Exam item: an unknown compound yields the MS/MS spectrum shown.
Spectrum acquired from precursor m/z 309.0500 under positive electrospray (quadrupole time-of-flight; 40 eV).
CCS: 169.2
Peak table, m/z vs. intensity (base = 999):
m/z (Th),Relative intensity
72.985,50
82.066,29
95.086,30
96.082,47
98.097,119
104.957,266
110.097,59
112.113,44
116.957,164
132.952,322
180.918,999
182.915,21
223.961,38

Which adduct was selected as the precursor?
[M+H]+
Composition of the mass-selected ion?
C11H18ClN2O2S2+
For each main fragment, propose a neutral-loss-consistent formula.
180.918 C4H2ClO2S2+, 116.957 C4H2ClS+, 110.097 C7H12N+, 98.097 C6H12N+, 72.985 CHN2S+
Which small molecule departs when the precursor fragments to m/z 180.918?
C7H16N2
Proposed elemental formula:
C11H17ClN2O2S2
Compute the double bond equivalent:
4
Output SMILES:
CC1CCCN(S(=O)(=O)c2ccc(Cl)s2)C1CN
